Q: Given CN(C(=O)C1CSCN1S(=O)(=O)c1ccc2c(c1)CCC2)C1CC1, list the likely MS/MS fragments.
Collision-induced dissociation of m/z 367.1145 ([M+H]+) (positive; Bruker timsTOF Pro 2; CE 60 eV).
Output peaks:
intense [30-100%]: [117.0701, 115.0545, 91.0544]
moderate [5-30%]: [72.0811, 145.0764]
faint [0-5%]: [84.0808, 86.0061]
